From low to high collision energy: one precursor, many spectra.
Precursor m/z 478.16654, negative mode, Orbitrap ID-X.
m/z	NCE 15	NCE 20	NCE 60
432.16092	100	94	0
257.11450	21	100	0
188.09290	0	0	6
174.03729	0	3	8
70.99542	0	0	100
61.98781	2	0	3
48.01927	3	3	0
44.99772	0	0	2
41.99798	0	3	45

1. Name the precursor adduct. [M+HCOO]-
2. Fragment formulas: 432.16092 C22H22N7OS-, 257.11450 C12H13N6O-, 41.99798 CNO-
3. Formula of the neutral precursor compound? C22H23N7OS
4. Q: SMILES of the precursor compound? Cc1cc(C)n(-c2cc(NCCNC(=O)c3sc(-c4ccccc4)nc3C)ncn2)n1
